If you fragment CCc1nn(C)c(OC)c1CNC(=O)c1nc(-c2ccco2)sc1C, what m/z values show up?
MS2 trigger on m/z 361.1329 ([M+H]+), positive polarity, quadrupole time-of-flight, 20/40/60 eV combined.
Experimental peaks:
153.1027   100 | 361.1339   31 | 141.1027   24 | 138.0791   19 | 192.0116   12 | 123.0556   11 | 137.0713   7 | 164.0168   5 | 122.9903   3 | 126.0789   2 | 68.0498   2
Collision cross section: 190.9
